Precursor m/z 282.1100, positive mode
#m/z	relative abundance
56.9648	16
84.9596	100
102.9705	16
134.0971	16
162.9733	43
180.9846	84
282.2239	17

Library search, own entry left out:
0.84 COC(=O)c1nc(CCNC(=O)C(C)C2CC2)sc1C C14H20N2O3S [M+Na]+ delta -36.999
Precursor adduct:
[M+Na]+
Possible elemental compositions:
C15H17NO3 (-0.2 ppm), C13H19F2NS (+0.6 ppm), C6H19FN5O3P (-0.7 ppm), C12H18FNO4 (-4.7 ppm), C10H17F4NO2 (+4.8 ppm); 10 CHNOPSFCl formulas within 5 ppm
Formula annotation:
C15H17NO3
Anyone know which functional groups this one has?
carboxylic acid; amide; benzene ring; piperidine; pyrrolidine
What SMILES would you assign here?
CC1(C)C2CN(C(=O)c3ccc(C(=O)O)cc3)CC21
Instrument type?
Orbitrap ID-X
Energy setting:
merged NCE 20/30/60
